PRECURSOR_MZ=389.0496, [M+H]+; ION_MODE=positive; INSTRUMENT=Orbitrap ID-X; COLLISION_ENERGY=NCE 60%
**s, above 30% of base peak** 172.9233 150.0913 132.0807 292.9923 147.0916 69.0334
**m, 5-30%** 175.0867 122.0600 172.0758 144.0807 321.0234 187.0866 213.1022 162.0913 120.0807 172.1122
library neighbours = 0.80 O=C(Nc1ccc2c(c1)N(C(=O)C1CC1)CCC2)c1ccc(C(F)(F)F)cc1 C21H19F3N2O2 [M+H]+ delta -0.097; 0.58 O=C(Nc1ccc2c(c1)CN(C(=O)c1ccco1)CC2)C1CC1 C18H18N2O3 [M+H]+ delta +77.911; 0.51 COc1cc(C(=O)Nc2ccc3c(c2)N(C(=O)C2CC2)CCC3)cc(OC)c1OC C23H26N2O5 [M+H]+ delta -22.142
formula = C18H17BrN2O3
fragments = 292.9923 C12H10BrN2O2+; 175.0867 C10H11N2O+; 172.9233 C5H2BrO2+; 172.0758 C11H10NO+; 147.0916 C9H11N2+; 132.0807 C9H10N+; 122.0600 C7H8NO+; 69.0334 C4H5O+
rdbe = 11
smiles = O=C(Nc1ccc2c(c1)N(C(=O)C1CC1)CCC2)c1ccc(Br)o1
